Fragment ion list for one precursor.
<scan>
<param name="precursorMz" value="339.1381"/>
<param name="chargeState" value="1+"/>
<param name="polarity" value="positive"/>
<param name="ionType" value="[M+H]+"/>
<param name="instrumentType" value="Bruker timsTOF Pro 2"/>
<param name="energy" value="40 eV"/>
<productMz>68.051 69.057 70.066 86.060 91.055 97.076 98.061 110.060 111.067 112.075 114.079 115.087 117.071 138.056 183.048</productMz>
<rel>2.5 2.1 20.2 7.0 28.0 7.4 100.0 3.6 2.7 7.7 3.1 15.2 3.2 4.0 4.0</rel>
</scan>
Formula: C16H22N2O4S
Smiles: NC(=O)C1CCN(C(=O)CS(=O)(=O)CCCc2ccccc2)C1
